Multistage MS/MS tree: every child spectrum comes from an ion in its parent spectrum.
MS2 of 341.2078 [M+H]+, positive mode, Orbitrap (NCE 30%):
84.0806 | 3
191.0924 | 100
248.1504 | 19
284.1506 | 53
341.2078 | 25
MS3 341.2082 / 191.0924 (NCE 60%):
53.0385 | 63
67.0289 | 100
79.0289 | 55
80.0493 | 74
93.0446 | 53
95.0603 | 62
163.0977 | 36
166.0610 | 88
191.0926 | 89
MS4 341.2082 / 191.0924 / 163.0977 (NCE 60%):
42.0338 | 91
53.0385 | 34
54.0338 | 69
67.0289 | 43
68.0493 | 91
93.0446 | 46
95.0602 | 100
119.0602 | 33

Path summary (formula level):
C18H25N6O+, minus C9H14N2 gives C9H11N4O+, minus CO gives C8H11N4+
What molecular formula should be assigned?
C18H24N6O
Annotated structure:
Cc1nc(N2CCN(C)CC2)nc(C)c1NC(=O)Nc1ccccc1
